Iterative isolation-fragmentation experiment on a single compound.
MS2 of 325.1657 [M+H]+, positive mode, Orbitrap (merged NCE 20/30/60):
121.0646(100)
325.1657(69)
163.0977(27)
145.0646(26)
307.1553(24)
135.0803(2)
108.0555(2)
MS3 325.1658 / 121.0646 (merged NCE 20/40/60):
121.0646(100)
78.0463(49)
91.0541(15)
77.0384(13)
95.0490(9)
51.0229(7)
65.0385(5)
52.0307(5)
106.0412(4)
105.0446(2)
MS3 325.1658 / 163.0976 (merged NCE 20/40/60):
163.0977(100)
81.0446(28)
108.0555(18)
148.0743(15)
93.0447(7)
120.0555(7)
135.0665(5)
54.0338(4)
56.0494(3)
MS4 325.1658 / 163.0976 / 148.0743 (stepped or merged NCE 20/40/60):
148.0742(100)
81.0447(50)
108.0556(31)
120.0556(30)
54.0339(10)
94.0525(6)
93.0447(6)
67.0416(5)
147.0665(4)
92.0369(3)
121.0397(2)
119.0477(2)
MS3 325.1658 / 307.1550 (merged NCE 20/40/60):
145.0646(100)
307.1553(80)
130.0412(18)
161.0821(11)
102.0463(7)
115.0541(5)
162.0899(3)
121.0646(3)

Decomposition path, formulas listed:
C18H21N4O2+, minus C10H12N4O gives C8H9O+
C18H21N4O2+, minus C10H10O2 gives C8H11N4+, minus CH3 gives C7H8N4+
C18H21N4O2+, minus H2O gives C18H19N4O+
{"formula": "C18H20N4O2", "smiles": "CCc1nc2c(NC(=O)CCc3ccc(OC)cc3)cccn2n1", "name": "N-{2-ETHYL-[1,2,4]TRIAZOLO[1,5-A]PYRIDIN-8-YL}-3-(4-METHOXYPHENYL)PROPANAMIDE"}
